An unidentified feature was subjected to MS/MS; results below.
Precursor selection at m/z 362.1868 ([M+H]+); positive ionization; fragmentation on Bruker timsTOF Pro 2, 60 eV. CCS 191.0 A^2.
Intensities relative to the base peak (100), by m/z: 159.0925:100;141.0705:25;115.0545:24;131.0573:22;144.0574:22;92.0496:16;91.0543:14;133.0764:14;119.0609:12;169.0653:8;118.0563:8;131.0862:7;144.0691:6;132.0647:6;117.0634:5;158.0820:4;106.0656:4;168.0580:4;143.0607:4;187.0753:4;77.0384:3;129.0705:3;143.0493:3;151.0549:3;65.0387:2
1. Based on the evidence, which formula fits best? C22H23N3O2
2. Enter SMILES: c12ccccc1nc(C(C)NC(=O)C1CC13CCOc1ccccc13)n2C
